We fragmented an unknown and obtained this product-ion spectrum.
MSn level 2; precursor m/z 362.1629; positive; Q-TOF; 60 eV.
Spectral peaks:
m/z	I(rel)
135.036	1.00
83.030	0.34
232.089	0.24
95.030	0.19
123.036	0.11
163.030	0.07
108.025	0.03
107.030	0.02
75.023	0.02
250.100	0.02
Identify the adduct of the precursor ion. [M+H]+. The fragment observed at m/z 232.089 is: C12H11FN3O+. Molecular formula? C17H20FN5O3. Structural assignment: CCCc1nc(C(=O)N2CCOC(C(N)=O)C2)nn1-c1ccccc1F.
